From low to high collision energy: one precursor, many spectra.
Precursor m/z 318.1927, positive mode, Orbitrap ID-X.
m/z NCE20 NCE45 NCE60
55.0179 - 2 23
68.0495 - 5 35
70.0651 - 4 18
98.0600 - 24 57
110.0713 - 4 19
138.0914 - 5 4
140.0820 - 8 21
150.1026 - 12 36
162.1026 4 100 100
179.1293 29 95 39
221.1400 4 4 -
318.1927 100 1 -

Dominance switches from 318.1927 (C16H24N5O2+) to 162.1026 (C9H12N3+) across the collision energy range.
Question: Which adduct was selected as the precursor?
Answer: [M+H]+
Question: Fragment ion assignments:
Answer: 179.1293 C9H15N4+, 162.1026 C9H12N3+, 150.1026 C8H12N3+, 110.0713 C5H8N3+, 98.0600 C5H8NO+, 70.0651 C4H8N+, 68.0495 C4H6N+, 55.0179 C3H3O+
Question: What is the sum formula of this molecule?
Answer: C16H23N5O2
Question: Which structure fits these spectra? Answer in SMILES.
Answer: O=C(CC1CCCC(=O)N1)NCc1nnc(C2CC2)n1C1CC1
